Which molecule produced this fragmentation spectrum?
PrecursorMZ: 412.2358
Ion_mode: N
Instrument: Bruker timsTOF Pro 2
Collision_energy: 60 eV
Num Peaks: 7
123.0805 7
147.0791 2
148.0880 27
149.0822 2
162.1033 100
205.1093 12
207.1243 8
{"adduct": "[M+HCOO]-", "formula": "C21H29N5O", "smiles": "CCC1(c2ccccc2)CN(C(=O)NC2CCc3nnc(C(C)C)n3C2)C1", "name": "3-ethyl-3-phenyl-N-[3-(propan-2-yl)-5H,6H,7H,8H-[1,2,4]triazolo[4,3-a]pyridin-6-yl]azetidine-1-carboxamide"}
